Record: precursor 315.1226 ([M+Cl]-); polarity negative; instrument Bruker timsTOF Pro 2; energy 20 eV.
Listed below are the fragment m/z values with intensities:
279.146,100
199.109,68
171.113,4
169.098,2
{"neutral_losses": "ClH (hydrogen chloride) to 279.146", "formula": "C13H20N4O3", "groups": "amide, lactam, alcohol, imidazole", "smiles": "CN(Cc1ncc[nH]1)C(=O)CN1CCCCC(O)C1=O", "name": "2-(3-hydroxy-2-oxoazepan-1-yl)-N-[(1H-imidazol-2-yl)methyl]-N-methylacetamide"}
